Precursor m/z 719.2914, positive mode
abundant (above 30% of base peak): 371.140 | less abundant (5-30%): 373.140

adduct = [2M+Na]+
neutral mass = 348.1508
formula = C18H24N2O3S
instrument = Bruker timsTOF Pro 2
collision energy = 20 eV
ccs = 262.4
